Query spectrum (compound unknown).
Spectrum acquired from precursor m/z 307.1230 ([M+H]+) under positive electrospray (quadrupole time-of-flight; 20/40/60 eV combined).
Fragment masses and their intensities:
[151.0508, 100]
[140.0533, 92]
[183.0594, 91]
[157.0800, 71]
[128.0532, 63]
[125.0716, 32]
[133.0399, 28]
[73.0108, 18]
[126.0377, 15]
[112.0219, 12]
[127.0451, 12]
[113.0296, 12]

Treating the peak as [M+H]+ leaves a neutral of 307.1230 - 1.0073 = 306.1157 Da.
Filtering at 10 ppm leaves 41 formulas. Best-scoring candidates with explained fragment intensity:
C11H19FN4O3S -1.5 ppm, 95%
C14H18N4O2S +2.2 ppm, 100%
C12H23N2O3PS -3.2 ppm, 95%
C9H19ClN8S +5.0 ppm, 94%
C14H18N4O2S (+2.2 ppm, RDBE 8) gives the best fit to the product ions.
Annotated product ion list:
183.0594 C8H11N2OS+, loss of C6H8N2O
157.0800 C7H13N2S+, loss of C7H6N2O2
151.0508 C7H7N2O2+, loss of C7H12N2S
140.0533 C7H10NS+, loss of C7H9N3O2
128.0532 C6H10NS+, loss of C8H9N3O2
We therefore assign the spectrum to Cc1cnc(C(C)CNC(=O)Nc2c[nH]c(=O)c(C)c2)s1, a compound of formula C14H18N4O2S.
Stereo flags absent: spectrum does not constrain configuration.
